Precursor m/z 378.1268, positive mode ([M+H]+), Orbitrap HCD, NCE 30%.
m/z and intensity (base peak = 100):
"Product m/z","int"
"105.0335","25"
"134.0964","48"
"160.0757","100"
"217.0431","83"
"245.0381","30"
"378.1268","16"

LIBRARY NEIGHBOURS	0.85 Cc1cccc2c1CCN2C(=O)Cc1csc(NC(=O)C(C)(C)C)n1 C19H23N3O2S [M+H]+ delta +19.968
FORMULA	C21H19N3O2S
SMILES	O=C(Nc1nc(CC(=O)N2CCCc3ccccc32)cs1)c1ccccc1
